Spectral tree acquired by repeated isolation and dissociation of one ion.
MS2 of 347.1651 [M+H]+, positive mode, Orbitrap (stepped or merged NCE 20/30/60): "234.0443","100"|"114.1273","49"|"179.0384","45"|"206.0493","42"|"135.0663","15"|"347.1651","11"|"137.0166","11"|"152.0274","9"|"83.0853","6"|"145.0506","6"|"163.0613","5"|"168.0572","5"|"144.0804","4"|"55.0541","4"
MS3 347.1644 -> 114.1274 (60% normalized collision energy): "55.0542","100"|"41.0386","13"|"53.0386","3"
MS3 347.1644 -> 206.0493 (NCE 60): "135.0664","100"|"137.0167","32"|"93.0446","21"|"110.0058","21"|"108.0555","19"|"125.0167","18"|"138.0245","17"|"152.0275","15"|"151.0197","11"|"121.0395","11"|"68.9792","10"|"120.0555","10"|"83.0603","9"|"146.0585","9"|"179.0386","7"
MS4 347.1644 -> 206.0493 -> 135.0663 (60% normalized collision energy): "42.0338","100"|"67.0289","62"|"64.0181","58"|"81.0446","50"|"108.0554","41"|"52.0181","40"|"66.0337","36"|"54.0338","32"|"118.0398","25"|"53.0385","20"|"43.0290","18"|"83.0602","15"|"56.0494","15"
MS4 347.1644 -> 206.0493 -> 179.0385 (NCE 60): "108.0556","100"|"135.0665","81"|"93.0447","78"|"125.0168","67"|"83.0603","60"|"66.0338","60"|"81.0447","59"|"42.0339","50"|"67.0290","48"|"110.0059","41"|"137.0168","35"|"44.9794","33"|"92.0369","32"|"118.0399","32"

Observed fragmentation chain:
C16H23N6OS+ -(C9H7N5OS)-> C7H16N+
C16H23N6OS+ -(C8H15NO)-> C8H8N5S+ -(CHN)-> C7H7N4S+
Q: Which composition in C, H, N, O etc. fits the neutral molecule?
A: C16H22N6OS
Q: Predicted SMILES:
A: CN(C1CCCCC1)C(c1cnn(C)c1)c1sc2ncnn2c1O
